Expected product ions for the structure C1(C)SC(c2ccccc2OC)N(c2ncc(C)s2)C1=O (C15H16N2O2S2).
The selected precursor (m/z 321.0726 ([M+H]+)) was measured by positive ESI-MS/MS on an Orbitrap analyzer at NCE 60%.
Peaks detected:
73.0102 22
125.0162 55
127.0319 15
141.0112 22
141.0475 100
143.0268 33
185.0197 17
233.0740 19
